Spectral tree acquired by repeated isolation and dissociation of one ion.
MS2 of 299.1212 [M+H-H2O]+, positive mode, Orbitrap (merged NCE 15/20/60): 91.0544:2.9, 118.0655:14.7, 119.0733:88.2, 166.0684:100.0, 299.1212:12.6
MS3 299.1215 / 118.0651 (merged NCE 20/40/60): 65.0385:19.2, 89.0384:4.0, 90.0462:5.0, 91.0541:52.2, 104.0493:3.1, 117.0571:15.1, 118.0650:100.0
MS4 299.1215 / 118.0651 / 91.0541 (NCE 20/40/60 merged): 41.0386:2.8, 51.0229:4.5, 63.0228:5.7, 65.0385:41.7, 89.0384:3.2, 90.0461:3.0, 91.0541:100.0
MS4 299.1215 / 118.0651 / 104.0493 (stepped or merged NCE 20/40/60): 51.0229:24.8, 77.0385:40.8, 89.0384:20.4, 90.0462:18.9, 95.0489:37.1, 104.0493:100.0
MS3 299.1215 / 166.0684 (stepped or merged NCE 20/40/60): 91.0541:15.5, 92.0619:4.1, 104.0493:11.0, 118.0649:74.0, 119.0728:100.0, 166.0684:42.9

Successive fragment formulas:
C17H19N2OS+, minus C9H11NOS gives C8H8N+, minus CHN gives C7H7+
C17H19N2OS+, minus C9H11NOS gives C8H8N+, minus CH2 gives C7H6N+
C17H19N2OS+, minus C8H7NO gives C9H12NS+
Q: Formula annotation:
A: C17H20N2O2S
Q: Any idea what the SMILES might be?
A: CSc1ccc(C(O)CNC(=O)Nc2ccccc2C)cc1
